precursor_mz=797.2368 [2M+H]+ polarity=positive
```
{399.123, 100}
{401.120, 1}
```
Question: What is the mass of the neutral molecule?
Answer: 398.1146
Question: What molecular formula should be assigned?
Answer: C20H19ClN4O3
Question: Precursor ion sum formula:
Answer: C40H39Cl2N8O6+
Question: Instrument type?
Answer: Bruker timsTOF Pro 2
Question: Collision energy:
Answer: 20 eV
Question: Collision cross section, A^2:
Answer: 270.5
